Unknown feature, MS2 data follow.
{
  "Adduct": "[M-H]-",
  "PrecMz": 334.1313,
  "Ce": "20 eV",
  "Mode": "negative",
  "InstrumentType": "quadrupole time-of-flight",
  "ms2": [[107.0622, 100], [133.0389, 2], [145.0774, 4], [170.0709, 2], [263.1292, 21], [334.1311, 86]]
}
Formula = C18H17N5O2
Smiles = Cc1ccncc1NC(=O)C(=O)NCc1cccc(-n2cccn2)c1
